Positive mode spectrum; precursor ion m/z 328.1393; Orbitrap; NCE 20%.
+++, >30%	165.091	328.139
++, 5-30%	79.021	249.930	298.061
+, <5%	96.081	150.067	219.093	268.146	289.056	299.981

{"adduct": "[M+H]+", "candidate_formulas": "C11H18ClN9O (-0.8 ppm), C12H21F3N3O2P (-1.0 ppm), C13H23F2NO4S (+1.3 ppm), C12H22FNO8 (-2.8 ppm), C16H17N5O3 (-3.4 ppm); 21 CHNOPSFCl formulas within 5 ppm", "formula": "C16H17N5O3"}
